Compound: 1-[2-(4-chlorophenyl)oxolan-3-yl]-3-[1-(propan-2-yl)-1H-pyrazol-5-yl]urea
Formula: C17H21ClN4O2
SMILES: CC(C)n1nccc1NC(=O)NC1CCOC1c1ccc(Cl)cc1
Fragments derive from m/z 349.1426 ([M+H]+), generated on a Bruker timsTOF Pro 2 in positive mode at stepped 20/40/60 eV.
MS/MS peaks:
84.0558; 57 = C3H6N3+
110.0354; 100 = C4H4N3O+
125.0158; 58 = C7H6Cl+
152.0825; 47 = C7H10N3O+
180.0583; 49 = C10H11ClN+
198.0689; 100 = C10H13ClNO+
307.0961; 52 = C14H16ClN4O2+
349.1429; 83 = C17H22ClN4O2+
Collision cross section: 178.0
